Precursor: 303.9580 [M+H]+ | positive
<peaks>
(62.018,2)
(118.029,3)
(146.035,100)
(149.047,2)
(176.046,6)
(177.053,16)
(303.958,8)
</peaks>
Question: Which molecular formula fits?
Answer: C8H6IN3O2
Question: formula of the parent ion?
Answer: C8H7IN3O2+
Question: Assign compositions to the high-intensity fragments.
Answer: 177.053 C8H7N3O2+, 176.046 C8H6N3O2+, 146.035 C7H4N3O+
Question: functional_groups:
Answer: ester; methoxy; pyridine; pyrazole
Question: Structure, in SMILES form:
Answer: COC(=O)c1cnc2n[nH]c(I)c2c1
Question: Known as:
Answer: METHYL 3-IODO-1H-PYRAZOLO[3,4-B]PYRIDINE-5-CARBOXYLATE
Question: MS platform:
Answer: Orbitrap ID-X
Question: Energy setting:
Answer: 45% (normalized)
